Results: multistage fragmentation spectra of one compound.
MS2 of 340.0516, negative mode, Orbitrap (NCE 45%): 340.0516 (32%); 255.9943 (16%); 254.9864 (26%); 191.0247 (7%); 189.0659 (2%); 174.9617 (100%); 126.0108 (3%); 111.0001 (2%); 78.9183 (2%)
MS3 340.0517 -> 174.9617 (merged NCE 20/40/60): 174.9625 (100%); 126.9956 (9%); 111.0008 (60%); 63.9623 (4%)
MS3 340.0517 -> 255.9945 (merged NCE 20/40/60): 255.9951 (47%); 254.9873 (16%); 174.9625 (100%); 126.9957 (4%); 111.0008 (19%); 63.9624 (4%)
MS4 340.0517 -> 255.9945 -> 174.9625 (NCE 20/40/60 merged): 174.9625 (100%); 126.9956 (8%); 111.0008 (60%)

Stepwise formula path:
C14H15ClN3O3S- -(C8H11N3O)-> C6H4ClO2S-
C14H15ClN3O3S- -(C5H8O)-> C9H7ClN3O2S- -(C3H3N3)-> C6H4ClO2S-
How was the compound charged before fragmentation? [M-H]-
From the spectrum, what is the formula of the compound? C14H16ClN3O3S
Resolved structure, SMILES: O=S(=O)(Nc1cnn(C2CCOCC2)c1)c1cccc(Cl)c1
